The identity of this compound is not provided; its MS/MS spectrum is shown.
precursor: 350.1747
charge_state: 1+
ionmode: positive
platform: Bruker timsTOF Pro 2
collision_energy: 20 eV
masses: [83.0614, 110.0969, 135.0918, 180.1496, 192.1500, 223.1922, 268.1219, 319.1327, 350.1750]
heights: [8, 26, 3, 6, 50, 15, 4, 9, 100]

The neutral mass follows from [M+H]+ as 350.1747 - 1.0073 = 349.1674 Da.
47 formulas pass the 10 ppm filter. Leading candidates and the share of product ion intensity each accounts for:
C12H21F2N7O3 +0.1 ppm, 100%
C14H27N3O5S +0.8 ppm, 100%
C17H24ClN5O +1.4 ppm, 100%
C16H24N5O2P +1.9 ppm, 100%
NOTE: C17H24ClN5O and C12H21F2N7O3 tie on coverage -> reporting C17H24ClN5O (+1.4 ppm, RDBE 8)
Candidate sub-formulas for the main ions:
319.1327 C16H20ClN4O+, loss of methylamine (CH5N)
268.1219 C13H19ClN3O+, loss of C4H6N2
223.1922 C12H23N4+, loss of C5H2ClNO
192.1500 C11H18N3+, loss of C6H7ClN2O
180.1496 C10H18N3+, loss of C7H7ClN2O
110.0969 C7H12N+, loss of C10H13ClN4O
83.0614 C4H7N2+, loss of C13H18ClN3O
Substructure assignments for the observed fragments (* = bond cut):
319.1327 *CCCC(CN(C)C(=O)c1cc(Cl)c[nH]1)C(*)c1cncn1C
268.1219 *C1C(CN(C)C(=O)c2cc(Cl)c[nH]2)CCCN1C
223.1922 *N(C)CC1CCCN(C)C1c1cncn1C
192.1500 *CC1CCCN(C)C1c1cncn1C
Candidate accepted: CN(CC1CCCN(C)C1c1cncn1C)C(=O)c1cc(Cl)c[nH]1, C17H24ClN5O.
